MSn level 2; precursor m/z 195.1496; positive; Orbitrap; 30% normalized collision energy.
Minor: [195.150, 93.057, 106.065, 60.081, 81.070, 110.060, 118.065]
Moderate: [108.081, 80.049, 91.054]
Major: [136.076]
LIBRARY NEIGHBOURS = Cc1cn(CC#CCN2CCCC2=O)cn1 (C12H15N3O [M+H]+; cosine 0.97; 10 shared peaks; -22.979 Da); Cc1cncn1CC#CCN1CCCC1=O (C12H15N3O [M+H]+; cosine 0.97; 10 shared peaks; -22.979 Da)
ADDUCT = [M]+
FORMULA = C11H19N2O+
NEUTRAL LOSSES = C3H9N (trimethylamine) to 136.076
SMILES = C[N+](C)(C)CC#CCN1CCCC1=O
NAME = Oxotremorine M
